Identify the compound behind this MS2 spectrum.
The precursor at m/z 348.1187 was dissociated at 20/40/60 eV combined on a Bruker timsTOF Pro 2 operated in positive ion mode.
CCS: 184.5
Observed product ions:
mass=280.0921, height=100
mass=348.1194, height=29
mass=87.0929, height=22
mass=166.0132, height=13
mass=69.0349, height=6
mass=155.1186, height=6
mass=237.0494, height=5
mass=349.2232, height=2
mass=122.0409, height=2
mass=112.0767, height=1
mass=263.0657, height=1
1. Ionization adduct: [M+H]+
2. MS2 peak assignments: 280.0921 C13H15FN3OS+, 166.0132 C8H5FNS+, 155.1186 C8H15N2O+, 87.0929 C4H11N2+, 69.0349 C4H5O+
3. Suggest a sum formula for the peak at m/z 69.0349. C4H5O+
4. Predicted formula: C17H18FN3O2S
5. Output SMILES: N#Cc1ccc(SCC(=O)N2CCN(C(=O)C3CC3)CC2)c(F)c1
6. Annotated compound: 4-{[2-(4-cyclopropanecarbonylpiperazin-1-yl)-2-oxoethyl]sulfanyl}-3-fluorobenzonitrile
